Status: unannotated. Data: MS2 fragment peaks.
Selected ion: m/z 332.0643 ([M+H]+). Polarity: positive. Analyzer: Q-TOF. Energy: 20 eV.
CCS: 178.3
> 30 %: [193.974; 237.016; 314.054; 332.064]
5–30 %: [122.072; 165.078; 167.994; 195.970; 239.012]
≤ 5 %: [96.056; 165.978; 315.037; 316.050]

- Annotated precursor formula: C14H14N5OS2+
- Interpret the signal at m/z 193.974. C8H4NOS2+
- Which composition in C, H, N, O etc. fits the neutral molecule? C14H13N5OS2
- Substructures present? amide, aniline nitrogen, thiophene, thiazole, pyrimidine
- Predicted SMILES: O=C(NCCNc1ncccn1)c1cnc(-c2cccs2)s1
